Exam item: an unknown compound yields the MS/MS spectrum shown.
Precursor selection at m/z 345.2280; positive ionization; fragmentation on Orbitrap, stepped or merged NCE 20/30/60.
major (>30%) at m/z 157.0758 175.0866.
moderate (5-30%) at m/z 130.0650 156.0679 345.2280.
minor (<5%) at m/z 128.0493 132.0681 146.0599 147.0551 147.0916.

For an [M+H]+ ion, the uncharged species has mass 345.2280 - 1.0073 = 344.2207 Da.
A 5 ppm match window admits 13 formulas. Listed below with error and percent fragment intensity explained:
C14H29ClN8 +1.0 ppm, 52%
C19H28N4O2 -1.5 ppm, 100%
C10H30FN8O2P -1.8 ppm, 53%
The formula C19H28N4O2 best accounts for the observed fragments, at -1.5 ppm and RDBE 8.
Given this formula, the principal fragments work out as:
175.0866 C10H11N2O+, loss of C9H18N2O
157.0758 C10H9N2+, loss of C9H20N2O2
156.0679 C10H8N2+, loss of C9H21N2O2
147.0551 C8H7N2O+, loss of C11H22N2O
130.0650 C9H8N+, loss of C10H21N3O2
Give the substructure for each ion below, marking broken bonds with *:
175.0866 *C(=O)c1cccnc1N1CCCC1
Note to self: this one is CC(C)C(=O)NC1CCCN(C(=O)c2cccnc2N2CCCC2)C1, C19H28N4O2.
Isomers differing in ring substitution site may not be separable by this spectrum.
